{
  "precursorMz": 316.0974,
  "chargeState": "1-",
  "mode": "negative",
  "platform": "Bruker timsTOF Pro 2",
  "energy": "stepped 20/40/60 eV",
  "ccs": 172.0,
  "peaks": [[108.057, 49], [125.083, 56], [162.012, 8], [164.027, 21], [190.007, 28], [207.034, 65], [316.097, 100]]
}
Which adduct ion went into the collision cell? [M-H]-
Monoisotopic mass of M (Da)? 317.1043
Can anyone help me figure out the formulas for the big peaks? 207.034 C10H8ClN2O-; 125.083 C5H9N4-; 108.057 C5H6N3-
m/z 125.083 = C5H9N4-
Going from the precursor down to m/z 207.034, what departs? C5H7N3
Based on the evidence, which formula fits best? C15H16ClN5O
Functional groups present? amide; benzene ring; indole; aryl chloride
What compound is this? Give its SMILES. CC(C)(NC(=O)Cc1c[nH]c2cc(Cl)ccc12)c1nnc[nH]1
